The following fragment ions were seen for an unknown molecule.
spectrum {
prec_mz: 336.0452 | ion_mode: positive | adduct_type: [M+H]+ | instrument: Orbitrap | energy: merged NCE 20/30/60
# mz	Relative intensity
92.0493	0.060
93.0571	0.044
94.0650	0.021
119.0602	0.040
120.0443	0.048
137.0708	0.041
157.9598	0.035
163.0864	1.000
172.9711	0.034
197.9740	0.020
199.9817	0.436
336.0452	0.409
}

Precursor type [M+H]+; M(neutral) = 336.0452 - 1.0073 = 335.0379 Da.
Elemental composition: C13H14BrN5O, -0.7 ppm, RDBE 9.
With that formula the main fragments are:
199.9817 C6H7BrN3+, loss of C7H8N2O
163.0864 C9H11N2O+, loss of C4H4BrN3
137.0708 C7H9N2O+, loss of C6H6BrN3
120.0443 C7H6NO+, loss of C6H9BrN4
119.0602 C7H7N2+, loss of C6H8BrN3O
Note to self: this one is O=c1cc(C2CC2)ncn1CCNc1ncc(Br)cn1, C13H14BrN5O.
